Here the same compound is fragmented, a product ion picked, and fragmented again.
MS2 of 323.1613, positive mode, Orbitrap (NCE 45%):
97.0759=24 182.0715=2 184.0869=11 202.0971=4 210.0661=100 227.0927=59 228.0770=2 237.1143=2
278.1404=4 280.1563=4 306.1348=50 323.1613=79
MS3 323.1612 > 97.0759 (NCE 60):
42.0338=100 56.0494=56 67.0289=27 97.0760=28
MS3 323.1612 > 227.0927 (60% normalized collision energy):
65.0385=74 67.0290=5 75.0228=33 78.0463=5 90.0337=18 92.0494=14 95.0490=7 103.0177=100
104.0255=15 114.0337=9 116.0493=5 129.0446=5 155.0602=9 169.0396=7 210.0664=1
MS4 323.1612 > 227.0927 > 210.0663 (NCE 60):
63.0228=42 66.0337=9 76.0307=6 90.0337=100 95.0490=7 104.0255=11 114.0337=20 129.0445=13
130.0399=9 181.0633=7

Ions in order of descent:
C17H19N6O+ -(C12H10N4O)-> C5H9N2+
C17H19N6O+ -(C5H8N2)-> C12H11N4O+ -(H3N)-> C12H8N3O+
Which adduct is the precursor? [M+H]+. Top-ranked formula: C17H18N6O. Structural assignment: Cc1cc(Nc2ccc(C(N)=O)cc2)nc(-n2nc(C)cc2C)n1.
